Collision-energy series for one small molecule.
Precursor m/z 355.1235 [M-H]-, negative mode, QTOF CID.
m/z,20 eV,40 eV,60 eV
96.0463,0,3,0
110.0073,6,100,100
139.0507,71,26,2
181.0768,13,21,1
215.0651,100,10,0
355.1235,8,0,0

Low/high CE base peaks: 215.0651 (C12H11N2S-) / 110.0073 (C5H4NS-).
Fragments: 215.0651 C12H11N2S-; 139.0507 C6H7N2O2-; 110.0073 C5H4NS-
Formula: C18H20N4O2S
Smiles: NC(=O)C1(NCC(=O)Nc2cccc(CSc3ccccn3)c2)CC1
